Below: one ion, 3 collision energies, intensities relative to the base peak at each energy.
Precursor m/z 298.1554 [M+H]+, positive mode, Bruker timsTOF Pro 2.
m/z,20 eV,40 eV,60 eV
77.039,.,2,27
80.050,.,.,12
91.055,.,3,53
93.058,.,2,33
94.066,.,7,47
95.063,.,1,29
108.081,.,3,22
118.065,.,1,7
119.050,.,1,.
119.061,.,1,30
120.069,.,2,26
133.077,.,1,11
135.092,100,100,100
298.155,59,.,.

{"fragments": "135.092 C8H11N2+; 133.077 C8H9N2+; 120.069 C7H8N2+; 119.061 C7H7N2+; 108.081 C7H10N+; 94.066 C6H8N+; 93.058 C6H7N+; 91.055 C7H7+", "formula": "C17H19N3O2", "smiles": "Cn1ncc2c1CCCC2NC(=O)C1Cc2ccccc2O1"}
